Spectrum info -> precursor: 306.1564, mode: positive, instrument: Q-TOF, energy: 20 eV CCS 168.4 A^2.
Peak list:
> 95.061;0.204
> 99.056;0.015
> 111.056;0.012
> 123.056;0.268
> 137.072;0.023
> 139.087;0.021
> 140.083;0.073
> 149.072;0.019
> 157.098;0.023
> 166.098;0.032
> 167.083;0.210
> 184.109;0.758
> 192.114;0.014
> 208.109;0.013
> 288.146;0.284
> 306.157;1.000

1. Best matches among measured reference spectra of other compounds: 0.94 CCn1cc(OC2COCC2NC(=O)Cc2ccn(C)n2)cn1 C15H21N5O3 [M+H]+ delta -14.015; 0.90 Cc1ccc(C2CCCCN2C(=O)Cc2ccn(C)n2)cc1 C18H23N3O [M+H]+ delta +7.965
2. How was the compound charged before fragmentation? [M+H]+
3. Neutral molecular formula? C14H19N5O3
4. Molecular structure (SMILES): Cc1cc(CC(=O)NC2COCC2Oc2cnn(C)c2)n[nH]1
